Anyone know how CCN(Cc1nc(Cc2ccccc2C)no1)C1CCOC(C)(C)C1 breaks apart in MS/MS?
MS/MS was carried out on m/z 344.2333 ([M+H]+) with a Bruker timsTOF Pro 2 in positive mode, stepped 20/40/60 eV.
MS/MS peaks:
83.0852 5 C6H11+
85.0647 13 C5H9O+
86.0963 11 C5H12N+
93.0449 6
105.0699 3 C8H9+
113.0966 5 C7H13O+
114.0916 70 C6H12NO+
122.0718 14 C6H8N3+
136.0873 7 C7H10N3+
170.1544 100 C10H20NO+
190.1342 5 C11H16N3+
344.2336 3 C20H30N3O2+
CCS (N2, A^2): 184.1
